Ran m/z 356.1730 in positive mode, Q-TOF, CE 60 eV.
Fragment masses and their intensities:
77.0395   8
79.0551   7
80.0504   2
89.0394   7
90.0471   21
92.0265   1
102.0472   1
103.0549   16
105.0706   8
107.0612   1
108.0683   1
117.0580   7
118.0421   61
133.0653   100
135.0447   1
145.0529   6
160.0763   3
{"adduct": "[M+H]+", "formula": "C18H21N5O3", "groups": "methoxy; tertiary amine; benzene ring; pyrrolidine", "smiles": "COc1ccc(-c2nc(CN3CC(OC)C(c4c[nH]nn4)C3)co2)cc1"}
